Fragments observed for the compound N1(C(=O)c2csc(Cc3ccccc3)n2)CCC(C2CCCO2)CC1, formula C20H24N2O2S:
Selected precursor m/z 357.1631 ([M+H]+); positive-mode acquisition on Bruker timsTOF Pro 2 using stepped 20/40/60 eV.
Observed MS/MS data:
peak_mz,INTENSITY
91.0549,117
134.0196,244
173.0303,24
174.0382,43
202.0334,855
219.0599,37
220.0445,83
231.0599,67
357.1648,1000
Ion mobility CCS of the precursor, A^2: 190.0
